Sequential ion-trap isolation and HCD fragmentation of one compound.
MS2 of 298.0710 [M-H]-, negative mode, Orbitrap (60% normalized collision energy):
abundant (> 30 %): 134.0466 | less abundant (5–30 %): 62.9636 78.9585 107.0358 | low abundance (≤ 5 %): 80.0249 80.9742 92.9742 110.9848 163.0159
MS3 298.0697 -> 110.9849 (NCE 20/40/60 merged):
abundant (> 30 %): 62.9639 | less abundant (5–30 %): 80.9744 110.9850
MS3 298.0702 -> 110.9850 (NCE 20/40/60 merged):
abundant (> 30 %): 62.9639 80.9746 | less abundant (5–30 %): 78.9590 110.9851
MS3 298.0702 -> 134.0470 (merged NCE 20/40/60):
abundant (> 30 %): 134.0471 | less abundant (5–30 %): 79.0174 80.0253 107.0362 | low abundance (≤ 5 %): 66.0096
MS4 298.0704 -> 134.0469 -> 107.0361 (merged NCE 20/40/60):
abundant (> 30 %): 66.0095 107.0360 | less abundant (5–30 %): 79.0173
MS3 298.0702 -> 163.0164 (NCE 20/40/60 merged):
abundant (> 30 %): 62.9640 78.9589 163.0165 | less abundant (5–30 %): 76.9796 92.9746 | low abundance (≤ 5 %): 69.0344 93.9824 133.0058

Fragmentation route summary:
C10H13N5O4P- -(C9H9N5)-> CH4O4P-
C10H13N5O4P- -(C9H9N5)-> CH4O4P-
C10H13N5O4P- -(C5H9O4P)-> C5H4N5- -(CHN)-> C4H3N4-
C10H13N5O4P- -(C5H5N5)-> C5H8O4P-
Formula	C10H14N5O4P
Class	Imidazopyrimidines / Purines and purine derivatives
Smiles	C(OC1(Cn2cnc3cnc(N)nc32)CC1)P(=O)(O)O
Name	Besifovir
